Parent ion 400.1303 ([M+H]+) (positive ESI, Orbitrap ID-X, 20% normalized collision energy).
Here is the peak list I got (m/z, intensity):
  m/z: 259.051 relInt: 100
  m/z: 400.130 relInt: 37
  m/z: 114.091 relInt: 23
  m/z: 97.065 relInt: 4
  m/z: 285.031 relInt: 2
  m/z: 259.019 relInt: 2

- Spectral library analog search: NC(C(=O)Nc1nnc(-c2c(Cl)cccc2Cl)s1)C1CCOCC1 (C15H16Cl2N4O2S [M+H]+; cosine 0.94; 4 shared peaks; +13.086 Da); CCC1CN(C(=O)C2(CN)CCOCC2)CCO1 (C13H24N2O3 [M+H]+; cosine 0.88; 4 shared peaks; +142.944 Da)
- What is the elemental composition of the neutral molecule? C18H20F3N3O2S
- Composition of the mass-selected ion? C18H21F3N3O2S+
- Groups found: amide; primary amine; benzene ring; thiazole; trifluoromethyl
- Please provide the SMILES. NC(C(=O)Nc1ncc(Cc2ccc(C(F)(F)F)cc2)s1)C1CCOCC1
